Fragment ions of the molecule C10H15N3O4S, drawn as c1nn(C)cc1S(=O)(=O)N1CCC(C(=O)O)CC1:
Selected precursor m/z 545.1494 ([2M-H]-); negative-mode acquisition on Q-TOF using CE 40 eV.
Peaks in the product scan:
145.0074[3],228.0812[18],272.0713[100]
CCS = 213.9
